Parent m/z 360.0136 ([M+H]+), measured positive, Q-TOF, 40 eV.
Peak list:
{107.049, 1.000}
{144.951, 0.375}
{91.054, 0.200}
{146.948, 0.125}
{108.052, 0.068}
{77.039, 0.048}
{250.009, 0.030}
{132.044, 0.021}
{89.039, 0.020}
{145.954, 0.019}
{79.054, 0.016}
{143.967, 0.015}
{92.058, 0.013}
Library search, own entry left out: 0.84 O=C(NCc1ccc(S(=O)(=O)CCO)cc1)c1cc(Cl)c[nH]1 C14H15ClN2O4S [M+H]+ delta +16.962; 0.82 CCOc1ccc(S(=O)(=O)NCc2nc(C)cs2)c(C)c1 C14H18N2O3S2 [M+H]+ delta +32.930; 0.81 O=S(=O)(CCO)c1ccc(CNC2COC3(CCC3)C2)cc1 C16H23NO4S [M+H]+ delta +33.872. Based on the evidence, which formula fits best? C14H14ClNO4S2. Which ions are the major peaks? 250.009 C12H9ClNOS+, 144.951 C5H2ClOS+, 91.054 C7H7+, 77.039 C6H5+. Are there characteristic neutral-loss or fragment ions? 91.054 = benzyl/tropylium; 77.039 = phenyl. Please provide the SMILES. O=C(NCc1ccc(S(=O)(=O)CCO)cc1)c1ccc(Cl)s1.
